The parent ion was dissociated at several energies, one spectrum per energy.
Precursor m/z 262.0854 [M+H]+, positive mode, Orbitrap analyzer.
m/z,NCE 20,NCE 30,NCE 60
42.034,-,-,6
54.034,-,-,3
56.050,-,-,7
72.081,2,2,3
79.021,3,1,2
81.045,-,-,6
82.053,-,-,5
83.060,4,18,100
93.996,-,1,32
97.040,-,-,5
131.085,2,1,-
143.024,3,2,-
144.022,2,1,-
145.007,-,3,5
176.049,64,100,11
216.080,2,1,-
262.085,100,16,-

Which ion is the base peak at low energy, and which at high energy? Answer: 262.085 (C9H16N3O4S+) and 83.060 (C4H7N2+), respectively.
Question: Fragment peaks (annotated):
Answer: 176.049 C5H10N3O2S+; 93.996 CH4NO2S+; 83.060 C4H7N2+
Question: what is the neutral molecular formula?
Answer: C9H15N3O4S
Question: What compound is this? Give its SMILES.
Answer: CN(C(C)(C)C(=O)O)S(=O)(=O)c1ccnn1C
